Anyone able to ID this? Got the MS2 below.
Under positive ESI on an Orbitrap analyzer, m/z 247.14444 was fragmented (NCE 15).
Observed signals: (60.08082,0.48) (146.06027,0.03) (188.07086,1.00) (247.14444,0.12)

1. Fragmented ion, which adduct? [M]+
2. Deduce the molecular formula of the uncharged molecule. C14H19N2O2+
3. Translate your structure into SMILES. C[N+](C)(C)C(Cc1c[nH]c2ccccc12)C(=O)O
4. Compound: Hypaphorine
